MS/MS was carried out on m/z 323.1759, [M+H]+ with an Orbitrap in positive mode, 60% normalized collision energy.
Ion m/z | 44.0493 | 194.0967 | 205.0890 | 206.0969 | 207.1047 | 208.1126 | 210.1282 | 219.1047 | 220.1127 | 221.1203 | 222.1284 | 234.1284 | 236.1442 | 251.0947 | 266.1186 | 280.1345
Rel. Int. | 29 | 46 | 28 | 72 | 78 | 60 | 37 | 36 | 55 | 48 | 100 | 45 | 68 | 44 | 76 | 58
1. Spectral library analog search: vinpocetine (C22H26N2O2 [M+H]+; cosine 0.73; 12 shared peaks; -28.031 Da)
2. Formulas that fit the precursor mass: C20H22N2O2 (+1.5 ppm), C17H23FN2O3 (-2.0 ppm), C12H23F5N2O2 (+2.0 ppm), C10H23FN8OS (-4.1 ppm), C19H27ClO2 (-4.1 ppm); 15 CHNOPSFCl formulas within 5 ppm
3. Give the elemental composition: C20H22N2O2
4. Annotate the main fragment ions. 280.1345 C18H18NO2+, 266.1186 C17H16NO2+, 236.1442 C17H18N+, 222.1284 C16H16N+, 220.1127 C16H14N+, 208.1126 C15H14N+, 207.1047 C15H13N+, 206.0969 C15H12N+
5. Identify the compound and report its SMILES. CCC12C=C(C(=O)O)n3c4c(c5ccccc53)CCN(CCC1)C42
6. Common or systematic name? Apovincaminic acid
